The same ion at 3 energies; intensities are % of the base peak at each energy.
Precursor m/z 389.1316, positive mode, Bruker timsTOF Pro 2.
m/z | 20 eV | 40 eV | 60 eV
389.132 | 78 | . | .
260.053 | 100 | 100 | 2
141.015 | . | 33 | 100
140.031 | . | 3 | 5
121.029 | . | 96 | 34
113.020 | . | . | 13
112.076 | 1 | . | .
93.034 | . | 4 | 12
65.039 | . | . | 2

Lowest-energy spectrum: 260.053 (C14H8F2NO2+) on top. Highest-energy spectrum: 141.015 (C7H3F2O+) on top.
adduct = [M+H]+
fragments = 260.053 C14H8F2NO2+; 141.015 C7H3F2O+; 121.029 C7H5O2+; 113.020 C6H3F2+; 93.034 C6H5O+
formula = C20H18F2N2O4
name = 1-[4-(2,5-difluorobenzamido)benzoyl]piperidine-4-carboxylic acid
smiles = O=C(Nc1ccc(C(=O)N2CCC(C(=O)O)CC2)cc1)c1cc(F)ccc1F
